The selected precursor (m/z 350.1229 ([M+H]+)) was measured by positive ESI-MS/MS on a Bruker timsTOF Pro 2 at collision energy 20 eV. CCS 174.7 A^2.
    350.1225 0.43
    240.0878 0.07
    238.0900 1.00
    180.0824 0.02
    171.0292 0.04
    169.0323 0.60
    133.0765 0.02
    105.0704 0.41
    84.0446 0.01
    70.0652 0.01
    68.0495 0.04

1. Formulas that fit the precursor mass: C11H26ClFN3O2PS (+0.1 ppm), C18H20FNO3S (+2.4 ppm), C15H19ClF3N3O (-3.6 ppm); 79 CHNOPSFCl formulas within 10 ppm
2. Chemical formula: C18H20FNO3S
3. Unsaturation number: 9
4. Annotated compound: 1-(3-ethylbenzenesulfonyl)-3-(2-fluorophenoxy)pyrrolidine
5. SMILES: CCc1cccc(S(=O)(=O)N2CCC(Oc3ccccc3F)C2)c1
